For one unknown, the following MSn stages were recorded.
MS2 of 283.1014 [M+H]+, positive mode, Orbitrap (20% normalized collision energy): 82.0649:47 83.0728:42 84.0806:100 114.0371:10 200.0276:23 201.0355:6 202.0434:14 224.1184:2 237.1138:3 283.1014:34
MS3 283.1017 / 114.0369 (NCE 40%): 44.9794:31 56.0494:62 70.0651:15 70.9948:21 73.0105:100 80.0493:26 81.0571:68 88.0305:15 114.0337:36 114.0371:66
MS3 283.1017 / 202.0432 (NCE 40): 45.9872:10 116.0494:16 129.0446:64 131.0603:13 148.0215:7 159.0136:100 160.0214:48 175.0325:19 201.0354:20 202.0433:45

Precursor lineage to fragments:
C15H15N4S+, minus C5H7N gives C10H8N3S+
{"formula": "C15H14N4S", "name": "Remodelin", "smiles": "N#Cc1ccc(-c2csc(NN=C3CCCC3)n2)cc1"}
